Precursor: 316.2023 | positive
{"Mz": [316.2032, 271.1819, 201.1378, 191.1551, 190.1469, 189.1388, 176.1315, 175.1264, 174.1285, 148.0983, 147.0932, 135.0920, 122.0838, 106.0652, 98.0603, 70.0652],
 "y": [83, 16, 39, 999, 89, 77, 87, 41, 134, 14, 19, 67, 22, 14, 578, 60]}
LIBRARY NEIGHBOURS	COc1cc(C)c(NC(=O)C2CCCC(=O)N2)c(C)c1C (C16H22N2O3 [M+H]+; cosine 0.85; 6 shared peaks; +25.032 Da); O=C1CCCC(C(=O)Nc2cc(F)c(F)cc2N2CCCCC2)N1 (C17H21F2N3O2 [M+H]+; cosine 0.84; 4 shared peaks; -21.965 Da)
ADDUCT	[M+H]+
CANDIDATE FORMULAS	C18H25N3O2 (+1.1 ppm), C15H29ClF3N (+3.0 ppm), C17H30ClNO2 (-4.7 ppm); 18 CHNOPSFCl formulas within 10 ppm
FORMULA	C18H25N3O2
SMILES	Cc1ccc(N2CCCCC2)cc1NC(=O)C1CCCC(=O)N1
INSTRUMENT	Bruker timsTOF Pro 2
COLLISION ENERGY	40 eV
CCS	182.3
